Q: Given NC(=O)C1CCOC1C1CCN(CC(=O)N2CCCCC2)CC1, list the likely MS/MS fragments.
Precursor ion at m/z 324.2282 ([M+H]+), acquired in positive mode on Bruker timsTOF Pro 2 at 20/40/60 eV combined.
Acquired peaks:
108.0816;3.0% = C7H10N+
148.1130;3.0% = C10H14N+
166.1236;10.5% = C10H16NO+
168.1391;8.1% = C10H18NO+
176.1083;3.1% = C11H14NO+
193.1344;2.3% = C11H17N2O+
194.1187;18.9% = C11H16NO2+
211.1445;67.0% = C11H19N2O2+
324.2289;100.0% = C17H30N3O3+
